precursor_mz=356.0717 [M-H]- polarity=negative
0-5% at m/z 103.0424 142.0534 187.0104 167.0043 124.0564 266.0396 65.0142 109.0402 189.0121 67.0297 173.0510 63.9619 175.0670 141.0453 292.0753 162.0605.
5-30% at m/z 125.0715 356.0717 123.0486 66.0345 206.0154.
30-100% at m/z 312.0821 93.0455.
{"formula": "C14H16FN3O5S", "fragments": "312.0821 C13H15FN3O3S-; 125.0715 C6H9N2O-; 103.0424 C7H5N-; 93.0455 C5H5N2-; 66.0345 C4H4N-", "smiles": "COCCn1cc(S(=O)(=O)Nc2c(F)ccc(C)c2C(=O)O)cn1", "instrument": "Orbitrap ID-X", "collision_energy": "merged NCE 20/30/60"}
